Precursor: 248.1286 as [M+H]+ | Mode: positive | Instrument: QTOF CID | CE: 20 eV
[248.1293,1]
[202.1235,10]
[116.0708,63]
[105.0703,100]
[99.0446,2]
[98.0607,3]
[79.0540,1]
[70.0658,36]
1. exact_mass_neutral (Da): 247.1208
2. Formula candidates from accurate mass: C7H17N7OS (-0.8 ppm), C14H17NO3 (+1.9 ppm), C12H19F2NS (+2.8 ppm), C9H17F4NO2 (+7.2 ppm); 9 CHNOPSFCl formulas within 10 ppm
3. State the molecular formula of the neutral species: C14H17NO3
4. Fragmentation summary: 202.1235 C13H16NO+; 116.0708 C5H10NO2+; 105.0703 C8H9+; 98.0607 C5H8NO+; 70.0658 C4H8N+
5. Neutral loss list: CH2O2 (formic acid (or H2O + CO)) to 202.1235
6. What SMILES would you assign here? Cc1ccc(CC(=O)NC2(C(=O)O)CCC2)cc1
7. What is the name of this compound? 1-[2-(4-methylphenyl)acetamido]cyclobutane-1-carboxylic acid
